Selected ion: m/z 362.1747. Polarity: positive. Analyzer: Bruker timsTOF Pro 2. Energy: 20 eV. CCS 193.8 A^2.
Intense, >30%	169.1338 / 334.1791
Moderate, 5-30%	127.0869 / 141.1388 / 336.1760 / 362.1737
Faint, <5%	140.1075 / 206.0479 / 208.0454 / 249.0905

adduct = [M+H]+
formula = C18H24ClN5O
smiles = CCCC1(C)C(=O)NCCN1Cc1nnc(-c2ccc(Cl)cc2)n1C
name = 4-{[5-(4-chlorophenyl)-4-methyl-4H-1,2,4-triazol-3-yl]methyl}-3-methyl-3-propylpiperazin-2-one
